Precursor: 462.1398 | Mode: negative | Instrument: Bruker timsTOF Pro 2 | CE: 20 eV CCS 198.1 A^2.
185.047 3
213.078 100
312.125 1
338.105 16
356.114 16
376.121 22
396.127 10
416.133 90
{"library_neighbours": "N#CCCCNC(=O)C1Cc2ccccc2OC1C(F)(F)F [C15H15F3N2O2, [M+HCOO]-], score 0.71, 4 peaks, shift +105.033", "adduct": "[M+HCOO]-", "formula": "C20H18F3N5O2", "neutral_losses": "CH2O2 (formic acid from the adduct) to 416.133", "name": "4-ethyl-1-({[2-(2,2,2-trifluoroethoxy)phenyl]amino}methyl)-4H,5H-[1,2,4]triazolo[4,3-a]quinazolin-5-one", "smiles": "CCn1c(=O)c2ccccc2n2c(CNc3ccccc3OCC(F)(F)F)nnc12"}
